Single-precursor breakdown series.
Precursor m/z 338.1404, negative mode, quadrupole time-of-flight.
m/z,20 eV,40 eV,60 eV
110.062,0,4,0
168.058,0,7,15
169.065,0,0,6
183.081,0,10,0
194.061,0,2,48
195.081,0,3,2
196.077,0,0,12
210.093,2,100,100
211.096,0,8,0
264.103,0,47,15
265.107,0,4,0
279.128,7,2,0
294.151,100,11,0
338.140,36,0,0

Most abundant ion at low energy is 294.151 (C19H20NO2-); at high energy it is 210.093 (C14H12NO-).
1. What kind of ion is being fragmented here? [M-H]-
2. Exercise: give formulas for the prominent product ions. 294.151 C19H20NO2-; 264.103 C17H14NO2-; 210.093 C14H12NO-; 196.077 C13H10NO-; 194.061 C13H8NO-; 183.081 C13H11O-; 168.058 C12H8O-
3. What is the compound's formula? C20H21NO4
4. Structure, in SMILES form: C1CC1(C(=O)O)C(=O)NC(C)c1ccc(-c2ccccc2OC)cc1
